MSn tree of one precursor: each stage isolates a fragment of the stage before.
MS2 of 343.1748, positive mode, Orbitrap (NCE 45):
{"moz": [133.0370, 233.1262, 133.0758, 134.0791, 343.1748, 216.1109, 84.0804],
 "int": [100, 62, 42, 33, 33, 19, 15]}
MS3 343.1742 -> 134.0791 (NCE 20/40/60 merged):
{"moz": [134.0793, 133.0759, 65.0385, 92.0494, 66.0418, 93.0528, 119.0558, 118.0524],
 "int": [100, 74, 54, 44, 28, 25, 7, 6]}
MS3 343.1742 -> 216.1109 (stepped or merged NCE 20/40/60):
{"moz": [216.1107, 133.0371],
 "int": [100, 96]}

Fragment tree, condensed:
C16H24N4NaO3+ -(C6H9NO2)-> C10H15N3NaO+
Adduct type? [M+Na]+
So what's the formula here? C16H24N4O3
Which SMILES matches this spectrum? C(NC(=O)N1CCC(Oc2ncc(C)cn2)CC1)C1CCCO1
